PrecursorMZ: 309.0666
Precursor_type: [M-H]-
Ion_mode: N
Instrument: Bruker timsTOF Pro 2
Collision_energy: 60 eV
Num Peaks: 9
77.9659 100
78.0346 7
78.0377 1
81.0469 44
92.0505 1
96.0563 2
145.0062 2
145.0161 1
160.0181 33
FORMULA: C12H14N4O4S
RDBE: 8
SMILES: Cn1nccc1S(=O)(=O)NC(Cc1ccncc1)C(=O)O
